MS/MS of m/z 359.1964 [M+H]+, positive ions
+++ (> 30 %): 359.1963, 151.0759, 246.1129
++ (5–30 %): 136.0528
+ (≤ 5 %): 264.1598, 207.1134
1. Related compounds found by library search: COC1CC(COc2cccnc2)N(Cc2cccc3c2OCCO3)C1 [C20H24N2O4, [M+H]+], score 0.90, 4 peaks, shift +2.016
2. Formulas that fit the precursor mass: C20H26N2O4 (-0.4 ppm), C16H30F3O3P (+1.8 ppm), C18H31FN2S2 (-6.0 ppm), C11H31N6O3PS (-6.9 ppm); 54 CHNOPSFCl formulas within 10 ppm
3. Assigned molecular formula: C20H26N2O4
4. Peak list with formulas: 246.1129 C14H16NO3+; 151.0759 C9H11O2+; 136.0528 C8H8O2+
5. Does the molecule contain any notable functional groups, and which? methoxy; tertiary amine; benzene ring; pyridine; pyrrolidine
6. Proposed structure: c1cc(CN2CC(OC)CC2COc2cccnc2)c(OC)c(OC)c1
7. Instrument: Bruker timsTOF Pro 2
8. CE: 20 eV
9. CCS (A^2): 181.1
